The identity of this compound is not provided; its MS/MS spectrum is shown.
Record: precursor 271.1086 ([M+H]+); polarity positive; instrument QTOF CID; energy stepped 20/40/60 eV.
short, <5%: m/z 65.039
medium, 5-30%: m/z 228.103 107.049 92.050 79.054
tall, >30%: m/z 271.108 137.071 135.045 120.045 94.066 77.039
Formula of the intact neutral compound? C15H14N2O3
What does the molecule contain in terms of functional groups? amide; phenol; benzene ring
Tentative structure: Cc1ccc(O)c(C(=O)Nc2ccc(C(N)=O)cc2)c1
